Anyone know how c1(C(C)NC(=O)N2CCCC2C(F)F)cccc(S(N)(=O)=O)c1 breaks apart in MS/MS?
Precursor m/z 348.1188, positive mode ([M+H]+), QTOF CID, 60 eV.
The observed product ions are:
ProductMz    INTENSITY
77.021       99
77.040       541
78.047       185
79.055       68
79.981       280
80.032       211
82.066       86
85.046       151
91.054       67
102.072      533
103.055      999
104.062      729
120.081      153
121.065      61
122.078      338
130.066      70
145.078      73
148.057      640
165.084      60
CCS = 176.4
